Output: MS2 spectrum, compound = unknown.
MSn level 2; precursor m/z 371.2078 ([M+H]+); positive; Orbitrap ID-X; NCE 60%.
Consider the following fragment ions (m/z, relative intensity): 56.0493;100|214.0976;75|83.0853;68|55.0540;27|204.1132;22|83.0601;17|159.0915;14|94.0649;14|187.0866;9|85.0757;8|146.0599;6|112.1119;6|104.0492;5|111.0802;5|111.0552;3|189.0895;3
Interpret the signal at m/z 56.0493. C3H6N+. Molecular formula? C20H26N4O3. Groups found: amide; benzene ring; pyrazole. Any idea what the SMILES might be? C(=O)(CNC(=O)C1CCCCC1)Nc1c(C)n(C)n(-c2ccccc2)c1=O.
